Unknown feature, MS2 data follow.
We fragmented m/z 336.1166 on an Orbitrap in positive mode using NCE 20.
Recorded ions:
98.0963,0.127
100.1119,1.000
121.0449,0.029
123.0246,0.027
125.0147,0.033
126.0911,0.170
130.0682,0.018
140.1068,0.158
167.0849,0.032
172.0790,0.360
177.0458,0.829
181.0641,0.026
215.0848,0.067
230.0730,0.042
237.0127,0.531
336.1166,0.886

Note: [M+H]+ assumed; M = 336.1166 - 1.0073 = 335.1093 Da.
With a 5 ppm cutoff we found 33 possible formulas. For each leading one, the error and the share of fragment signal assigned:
C16H18FN3O2S -3.1 ppm, 99%
C8H20ClF2N7OS -4.0 ppm, 96%
C17H22NO2PS -4.7 ppm, 96%
Product-ion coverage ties C16H18FN3O2S with C17H22NO2PS; formula assigned as C16H18FN3O2S (-3.1 ppm, RDBE 9).
Here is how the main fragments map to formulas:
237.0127 C10H6FN2O2S+, loss of C6H13N
172.0790 C8H14NOS+, loss of C8H5FN2O
140.1068 C8H14NO+, loss of C8H5FN2OS
126.0911 C7H12NO+, loss of C9H7FN2OS
100.1119 C6H14N+, loss of C10H5FN2O2S
The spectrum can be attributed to 2-{[5-(4-fluorophenyl)-1,3,4-oxadiazol-2-yl]sulfanyl}-1-(2-methylpiperidin-1-yl)ethan-1-one, C16H18FN3O2S, CC1CCCCN1C(=O)CSc1nnc(-c2ccc(F)cc2)o1.
